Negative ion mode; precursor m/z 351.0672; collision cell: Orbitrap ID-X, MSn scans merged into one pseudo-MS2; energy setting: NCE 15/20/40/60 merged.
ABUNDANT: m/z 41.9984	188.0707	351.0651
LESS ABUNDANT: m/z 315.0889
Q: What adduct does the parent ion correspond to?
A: [M+Cl]-
Q: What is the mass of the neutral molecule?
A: 316.0979
Q: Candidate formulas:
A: C17H17ClN2O2 (-0.2 ppm), C15H13FN4O3 (+2.0 ppm), C13H18FN2O4P (-3.2 ppm); 26 CHNOPSFCl formulas within 5 ppm
Q: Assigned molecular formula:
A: C17H17ClN2O2
Q: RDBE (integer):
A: 10
Q: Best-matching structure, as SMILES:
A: C1(O)(CNC(=O)Nc2ccccc2Cl)CCc2ccccc21
